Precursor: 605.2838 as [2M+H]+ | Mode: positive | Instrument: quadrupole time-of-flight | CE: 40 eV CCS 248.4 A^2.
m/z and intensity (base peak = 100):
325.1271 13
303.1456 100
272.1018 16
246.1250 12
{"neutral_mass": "302.1379", "formula": "C15H18N4O3", "smiles": "CNC(=O)Nc1cccc(NC(=O)c2cc(C(C)C)no2)c1"}
